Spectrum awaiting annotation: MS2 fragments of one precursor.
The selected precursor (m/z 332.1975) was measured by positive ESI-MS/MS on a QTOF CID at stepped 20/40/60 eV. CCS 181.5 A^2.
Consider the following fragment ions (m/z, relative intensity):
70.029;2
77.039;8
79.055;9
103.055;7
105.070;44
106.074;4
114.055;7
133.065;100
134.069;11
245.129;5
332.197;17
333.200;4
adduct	[M+H]+
formula	C18H25N3O3
groups	amide; urea; benzene ring; piperazine; morpholine
smiles	Cc1cc(C)cc(C(=O)N2CCN(C(=O)N3CCOCC3)CC2)c1
